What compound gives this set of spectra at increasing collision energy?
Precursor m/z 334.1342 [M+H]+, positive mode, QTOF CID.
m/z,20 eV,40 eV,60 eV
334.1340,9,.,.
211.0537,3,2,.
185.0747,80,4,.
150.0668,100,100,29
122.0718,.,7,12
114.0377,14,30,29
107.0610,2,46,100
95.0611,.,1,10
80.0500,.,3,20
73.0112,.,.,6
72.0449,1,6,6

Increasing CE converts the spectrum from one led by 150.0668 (C7H8N3O+) to one led by 107.0610 (C6H7N2+).
{"fragments": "185.0747 C8H13N2OS+; 150.0668 C7H8N3O+; 122.0718 C6H8N3+; 114.0377 C5H8NS+; 107.0610 C6H7N2+; 95.0611 C5H7N2+", "formula": "C15H19N5O2S", "smiles": "Cc1csc(C2CN(C(=O)NCc3ccnc(C)n3)CCO2)n1"}
